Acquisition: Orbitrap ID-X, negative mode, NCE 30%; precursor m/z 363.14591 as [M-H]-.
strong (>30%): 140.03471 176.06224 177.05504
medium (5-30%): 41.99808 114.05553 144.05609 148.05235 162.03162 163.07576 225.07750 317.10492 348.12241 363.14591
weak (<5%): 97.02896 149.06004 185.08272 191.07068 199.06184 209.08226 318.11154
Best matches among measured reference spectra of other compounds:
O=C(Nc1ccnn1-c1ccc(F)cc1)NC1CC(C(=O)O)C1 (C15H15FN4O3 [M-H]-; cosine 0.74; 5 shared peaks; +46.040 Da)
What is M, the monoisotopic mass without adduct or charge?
364.1535
Based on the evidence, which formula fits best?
C20H20N4O3
Parent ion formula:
C20H19N4O3-
Key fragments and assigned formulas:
225.07750 C12H9N4O-, 177.05504 C10H9O3-, 41.99808 CNO-
Number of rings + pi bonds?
13
